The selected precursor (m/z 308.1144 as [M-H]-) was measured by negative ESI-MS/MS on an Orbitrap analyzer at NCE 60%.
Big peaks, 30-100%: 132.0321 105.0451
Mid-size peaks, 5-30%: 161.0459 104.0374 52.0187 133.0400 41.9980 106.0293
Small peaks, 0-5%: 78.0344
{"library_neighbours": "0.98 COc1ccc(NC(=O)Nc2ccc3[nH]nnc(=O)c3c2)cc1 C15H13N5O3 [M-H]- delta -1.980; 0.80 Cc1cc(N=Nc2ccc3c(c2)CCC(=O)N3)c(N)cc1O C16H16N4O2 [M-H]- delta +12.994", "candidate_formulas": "C16H23NOS2 (-1.4 ppm), C13H21F2NO3S (+2.1 ppm), C16H15N5O2 (-2.9 ppm), C9H20N5O5P (+4.8 ppm); 15 CHNOPSFCl formulas within 5 ppm", "formula": "C16H15N5O2", "fragments": "161.0459 C7H5N4O-, 52.0187 C3H2N-, 41.9980 CNO-", "smiles": "O=C(NCCc1ccccc1)Nc1ccc2[nH]nnc(=O)c2c1"}
